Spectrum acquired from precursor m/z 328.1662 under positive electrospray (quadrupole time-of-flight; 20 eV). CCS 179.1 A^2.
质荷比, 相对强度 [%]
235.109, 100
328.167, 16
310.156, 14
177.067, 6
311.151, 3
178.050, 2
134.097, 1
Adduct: [M+H]+. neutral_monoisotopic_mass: 327.1583. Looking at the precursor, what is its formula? C18H22N3O3+. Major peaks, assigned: 310.156 C18H20N3O2+; 235.109 C12H15N2O3+; 177.067 C9H9N2O2+. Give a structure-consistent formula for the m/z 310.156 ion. C18H20N3O2+. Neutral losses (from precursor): H2O (water) to 310.156. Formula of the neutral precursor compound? C18H21N3O3. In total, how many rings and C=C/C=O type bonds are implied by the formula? 10. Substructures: amide; lactam; aniline nitrogen; benzene ring; furan. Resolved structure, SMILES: CC(CNc1ccccc1)NC(=O)c1coc2c1C(=O)NCCC2.
